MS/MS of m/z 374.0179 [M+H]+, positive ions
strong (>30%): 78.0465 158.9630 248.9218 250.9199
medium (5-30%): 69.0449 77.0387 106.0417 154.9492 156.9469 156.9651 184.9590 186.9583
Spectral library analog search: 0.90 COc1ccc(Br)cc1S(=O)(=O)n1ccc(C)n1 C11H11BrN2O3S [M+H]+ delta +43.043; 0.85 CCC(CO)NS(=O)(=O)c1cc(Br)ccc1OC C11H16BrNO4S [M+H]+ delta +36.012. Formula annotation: C13H16BrN3O3S. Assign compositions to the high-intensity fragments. 248.9218 C7H6BrO3S+, 184.9590 C7H6BrO+, 156.9651 C6H6Br+, 154.9492 C6H4Br+, 78.0465 C6H6+, 77.0387 C6H5+, 69.0449 C3H5N2+. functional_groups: methoxy, sulfonamide, benzene ring, imidazole, aryl bromide. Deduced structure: COc1ccc(Br)cc1S(=O)(=O)NCCCn1ccnc1. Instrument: Bruker timsTOF Pro 2. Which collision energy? 40 eV. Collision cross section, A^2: 176.1.
